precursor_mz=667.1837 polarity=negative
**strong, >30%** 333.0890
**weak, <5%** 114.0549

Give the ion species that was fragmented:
[2M-H]-
Formula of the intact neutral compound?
C14H17F3N2O2S
Which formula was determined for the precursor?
C28H33F6N4O4S2-
Contained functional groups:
carboxylic acid, tertiary amine, piperidine, thiazole, trifluoromethyl
Annotation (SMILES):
O=C(O)C1CC1CN1CCCC(c2nc(C(F)(F)F)cs2)C1
Which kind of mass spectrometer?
Bruker timsTOF Pro 2
CE:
40 eV
Collision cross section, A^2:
238.4
